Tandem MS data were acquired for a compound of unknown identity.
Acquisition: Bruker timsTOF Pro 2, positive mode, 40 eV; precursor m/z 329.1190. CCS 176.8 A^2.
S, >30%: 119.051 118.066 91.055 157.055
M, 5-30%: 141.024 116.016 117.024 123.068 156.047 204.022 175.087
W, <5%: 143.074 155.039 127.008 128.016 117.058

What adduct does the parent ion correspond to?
[M+H]+
exact_mass_neutral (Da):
328.1106
Which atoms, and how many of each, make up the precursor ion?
C15H17N6OS+
Determine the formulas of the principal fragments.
157.055 C5H9N4S+, 141.024 C4H5N4S+, 123.068 C5H7N4+, 117.024 C2H5N4S+, 91.055 C7H7+
Suggest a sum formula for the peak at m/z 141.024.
C4H5N4S+
From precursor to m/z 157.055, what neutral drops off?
C10H8N2O
Anyone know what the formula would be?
C15H16N6OS
double_bond_equivalents:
11
Which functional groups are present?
thioether; benzene ring
Proposed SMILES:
C=CCn1c(N)nnc1SCc1noc(-c2ccccc2C)n1
